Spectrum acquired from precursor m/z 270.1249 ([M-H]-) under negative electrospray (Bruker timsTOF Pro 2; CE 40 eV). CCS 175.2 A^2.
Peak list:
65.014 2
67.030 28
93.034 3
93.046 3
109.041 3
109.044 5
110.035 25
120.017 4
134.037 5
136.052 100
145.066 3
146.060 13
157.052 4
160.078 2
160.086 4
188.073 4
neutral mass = 271.1321
formula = C15H17N3O2
groups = amide, methoxy, benzene ring, pyrazole
name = N-[(1r,3r)-3-(3-methoxyphenyl)cyclobutyl]-1H-pyrazole-3-carboxamide
smiles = C1C(NC(=O)c2cc[nH]n2)CC1c1cccc(OC)c1
